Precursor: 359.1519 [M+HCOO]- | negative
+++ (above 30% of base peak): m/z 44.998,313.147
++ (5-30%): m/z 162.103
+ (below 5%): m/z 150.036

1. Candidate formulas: C13H24F2O6 (-1.3 ppm), C20H18N4 (+1.8 ppm), C17H19FN4O (-1.9 ppm), C13H28Cl2N2O2 (+2.9 ppm), C14H25F3O2S (+3.1 ppm); 18 CHNOPSFCl formulas within 5 ppm
2. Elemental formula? C17H19FN4O
3. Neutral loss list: CH2O2 (formic acid from the adduct) to 313.147
4. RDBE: 10
5. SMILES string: N(Cc1ccc(F)cc1)C(=O)N1CCn2nc(C3CC3)cc2C1
6. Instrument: Orbitrap ID-X
7. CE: NCE 15
